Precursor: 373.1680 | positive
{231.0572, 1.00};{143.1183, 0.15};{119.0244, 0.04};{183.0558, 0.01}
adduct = [M+H]+
formula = C19H21FN4O3
fragments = 231.0572 C12H8FN2O2+; 143.1183 C7H15N2O+; 119.0244 C6H3N2O+
smiles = C1COCC2CN(C(=O)Nc3ccc(Oc4ccc(F)cc4)nc3)CCN12
name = N-[6-(4-fluorophenoxy)pyridin-3-yl]-octahydropyrazino[2,1-c][1,4]oxazine-8-carboxamide
instrument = Bruker timsTOF Pro 2
collision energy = 40 eV
ccs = 198.2
